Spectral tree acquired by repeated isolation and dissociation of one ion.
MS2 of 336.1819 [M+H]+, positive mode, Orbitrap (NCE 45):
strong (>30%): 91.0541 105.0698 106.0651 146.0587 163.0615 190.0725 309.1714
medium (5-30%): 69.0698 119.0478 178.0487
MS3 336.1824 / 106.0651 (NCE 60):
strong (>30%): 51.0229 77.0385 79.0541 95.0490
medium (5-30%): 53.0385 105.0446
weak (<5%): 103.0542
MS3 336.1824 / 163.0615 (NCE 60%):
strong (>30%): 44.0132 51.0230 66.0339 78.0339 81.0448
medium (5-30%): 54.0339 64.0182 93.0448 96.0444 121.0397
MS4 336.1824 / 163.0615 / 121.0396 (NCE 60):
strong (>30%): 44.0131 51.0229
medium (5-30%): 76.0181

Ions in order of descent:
C19H22N5O+, minus C12H14N4O gives C7H8N+
{"formula": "C19H21N5O", "smiles": "c1ccccc1C(NC(=O)c1ccnc(-n2cncn2)c1)C(C)(C)C"}
